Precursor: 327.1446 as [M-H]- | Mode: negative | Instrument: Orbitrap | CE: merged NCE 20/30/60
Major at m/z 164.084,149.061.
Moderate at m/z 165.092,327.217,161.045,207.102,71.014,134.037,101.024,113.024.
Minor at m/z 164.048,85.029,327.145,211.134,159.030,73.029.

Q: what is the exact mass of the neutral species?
328.1522
Formula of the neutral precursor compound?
C16H24O7
Class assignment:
Organic oxygen compounds > Organooxygen compounds > Carbohydrates and carbohydrate conjugates
Best-matching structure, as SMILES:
Cc1cc(O)c(C(C)C)cc1OC1OC(CO)C(O)C(O)C1O
What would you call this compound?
Zataroside B
Biological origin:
Origanum vulgare, Origanum syriacum
